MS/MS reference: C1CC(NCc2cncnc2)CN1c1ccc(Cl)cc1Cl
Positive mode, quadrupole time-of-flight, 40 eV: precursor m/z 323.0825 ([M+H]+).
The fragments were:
High, above 30% of base peak: 171.972	173.988	214.019
Mid, 5-30%: 95.061	144.961	151.019	164.027	178.042	179.050	212.003
Low, below 5%: 93.045	144.081	158.977	177.035	185.988	188.003
